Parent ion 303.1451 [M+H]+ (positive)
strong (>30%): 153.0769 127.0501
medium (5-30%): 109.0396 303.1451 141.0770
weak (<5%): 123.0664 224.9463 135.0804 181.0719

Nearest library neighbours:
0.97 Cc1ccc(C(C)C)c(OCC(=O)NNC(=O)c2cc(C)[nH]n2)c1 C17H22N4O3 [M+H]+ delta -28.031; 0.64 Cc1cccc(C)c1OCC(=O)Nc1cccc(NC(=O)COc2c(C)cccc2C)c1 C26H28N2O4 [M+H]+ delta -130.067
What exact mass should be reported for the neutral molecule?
302.1379
Which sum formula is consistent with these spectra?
C15H18N4O3
Rings/DBs:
9
Which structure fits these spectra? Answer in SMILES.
CCc1ccc(OCC(=O)NNC(=O)c2cc(C)[nH]n2)cc1
Compound:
N'-[(4-ethylphenoxy)acetyl]-3-methyl-1H-pyrazole-5-carbohydrazide
Instrument:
Orbitrap ID-X
Collision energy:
15% (normalized)
